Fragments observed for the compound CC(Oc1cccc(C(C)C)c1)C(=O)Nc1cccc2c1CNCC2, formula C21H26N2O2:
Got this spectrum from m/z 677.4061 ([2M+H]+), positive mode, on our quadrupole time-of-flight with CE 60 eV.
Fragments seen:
339.207 100 C21H27N2O2+
132.082 27 C9H10N+
163.113 25 C11H15O+
149.107 14 C9H13N2+
203.117 13
186.117 11 C12H14N2+
174.091 9
175.122 8
Ion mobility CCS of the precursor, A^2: 270.2
